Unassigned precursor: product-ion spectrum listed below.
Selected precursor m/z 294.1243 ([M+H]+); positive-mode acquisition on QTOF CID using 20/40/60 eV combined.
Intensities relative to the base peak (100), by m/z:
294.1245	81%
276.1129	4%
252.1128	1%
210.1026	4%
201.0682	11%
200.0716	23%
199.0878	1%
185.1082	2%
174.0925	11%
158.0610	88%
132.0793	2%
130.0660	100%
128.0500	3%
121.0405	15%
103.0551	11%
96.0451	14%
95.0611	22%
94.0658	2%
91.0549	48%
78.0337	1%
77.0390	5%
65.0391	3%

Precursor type [M+H]+; M(neutral) = 294.1243 - 1.0073 = 293.1170 Da.
For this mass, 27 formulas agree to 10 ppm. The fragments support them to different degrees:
C8H17FN7O2P +1.7 ppm, 98%
C14H16FN3O3 -1.9 ppm, 98%
C17H15N3O2 +2.0 ppm, 98%
C10H12FN9O +7.3 ppm, 96%
C14H19N3O2S -9.5 ppm, 97%
Candidate C17H15N3O2 preferred (+2.0 ppm, RDBE 12); candidates such as C14H16FN3O3 achieve the same coverage only with more heteroatom kinds.
With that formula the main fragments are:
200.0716 C12H10NO2+, loss of C5H6N2
158.0610 C10H8NO+, loss of C7H8N2O
130.0660 C9H8N+, loss of C8H8N2O2
95.0611 C5H7N2+, loss of C12H9NO2
91.0549 C7H7+, loss of C10H9N3O2
The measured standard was 5-methyl-3-(2-methylphenyl)-N-(pyridin-4-yl)-1,2-oxazole-4-carboxamide (C17H15N3O2), SMILES n1ccc(NC(=O)c2c(-c3ccccc3C)noc2C)cc1.
